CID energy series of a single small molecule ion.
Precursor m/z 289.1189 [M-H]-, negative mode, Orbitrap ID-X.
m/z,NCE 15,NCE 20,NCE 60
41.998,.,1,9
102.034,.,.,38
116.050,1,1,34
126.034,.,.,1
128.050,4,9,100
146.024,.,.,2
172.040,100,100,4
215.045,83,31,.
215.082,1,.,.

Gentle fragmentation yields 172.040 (C10H6NO2-) as the main ion, while stronger fragmentation makes 128.050 (C9H6N-) the main ion.
Major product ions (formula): 215.045 C11H7N2O3-, 172.040 C10H6NO2-, 128.050 C9H6N-, 116.050 C8H6N-, 102.034 C7H4N-. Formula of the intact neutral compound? C15H18N2O4. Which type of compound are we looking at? Organic acids and derivatives / Carboxylic acids and derivatives. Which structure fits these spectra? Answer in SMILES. CC(C)(C)OC(=O)NC(Cc1ccc(C#N)cc1)C(=O)O.
